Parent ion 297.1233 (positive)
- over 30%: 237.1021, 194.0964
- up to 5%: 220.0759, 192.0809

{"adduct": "[M+H]+", "neutral_mass": "296.1161", "candidate_formulas": "C17H16N2O3 (-0.2 ppm), C15H18F2N2S (+0.5 ppm), C12H25ClN2S2 (+4.2 ppm), C10H13FN8O2 (+5.0 ppm); 18 CHNOPSFCl formulas within 5 ppm", "formula": "C17H16N2O3", "precursor_ion": "C17H17N2O3+", "fragments": "237.1021 C15H13N2O+; 194.0964 C14H12N+", "neutral_losses": "C2H4O2 (acetic acid) to 237.1021", "smiles": "CC(=O)OC1Cc2ccccc2N(C(N)=O)c2ccccc21", "name": "Eslicarbazepine acetate", "instrument": "Orbitrap ID-X", "collision_energy": "NCE 15%"}
